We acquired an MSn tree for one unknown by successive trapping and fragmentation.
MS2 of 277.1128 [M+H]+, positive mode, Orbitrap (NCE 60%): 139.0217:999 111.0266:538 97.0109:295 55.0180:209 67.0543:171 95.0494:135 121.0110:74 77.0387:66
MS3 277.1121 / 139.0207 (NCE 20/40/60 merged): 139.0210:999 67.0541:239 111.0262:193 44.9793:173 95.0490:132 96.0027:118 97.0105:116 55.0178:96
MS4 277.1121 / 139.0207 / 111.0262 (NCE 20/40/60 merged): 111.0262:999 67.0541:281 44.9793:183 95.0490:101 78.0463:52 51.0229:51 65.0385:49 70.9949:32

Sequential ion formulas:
C13H17N4OS+, minus C6H10N4 gives C7H7OS+, minus CO gives C6H7S+
1. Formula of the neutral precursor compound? C13H16N4OS
2. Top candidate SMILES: CCc1ccsc1C(=O)Nc1nnc(C)n1C1CC1
